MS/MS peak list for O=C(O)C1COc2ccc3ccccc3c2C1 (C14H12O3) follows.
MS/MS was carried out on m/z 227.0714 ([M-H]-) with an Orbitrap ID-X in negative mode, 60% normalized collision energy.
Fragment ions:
| m/z | rel. int. | ion |
|---|---|---|
| 115.0548 | 34 | C9H7- |
| 143.0497 | 31 | C10H7O- |
| 155.0860 | 29 | C12H11- |
| 156.0574 | 31 | C11H8O- |
| 157.0652 | 48 | C11H9O- |
| 165.0702 | 249 | C13H9- |
| 167.0496 | 246 | C12H7O- |
| 180.0576 | 32 | C13H8O- |
| 181.0652 | 71 | C13H9O- |
| 183.0808 | 999 | C13H11O- |
